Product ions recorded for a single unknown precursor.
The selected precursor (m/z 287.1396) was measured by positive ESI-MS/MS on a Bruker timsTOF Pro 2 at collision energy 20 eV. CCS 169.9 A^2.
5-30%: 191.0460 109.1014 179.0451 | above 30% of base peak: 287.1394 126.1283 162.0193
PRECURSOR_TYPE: [M+H-H2O]+
What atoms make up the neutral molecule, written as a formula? C16H20N2O4
Resolved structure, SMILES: CC1CCC(O)(CNC(=O)c2cccc3oc(=O)[nH]c23)CC1
